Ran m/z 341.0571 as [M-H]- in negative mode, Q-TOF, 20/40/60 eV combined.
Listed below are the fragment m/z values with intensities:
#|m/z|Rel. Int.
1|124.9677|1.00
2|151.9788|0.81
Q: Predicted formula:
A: C15H13F3N2O2S
Q: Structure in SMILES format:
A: O=C(NC1CCCOc2ccccc21)c1scnc1C(F)(F)F
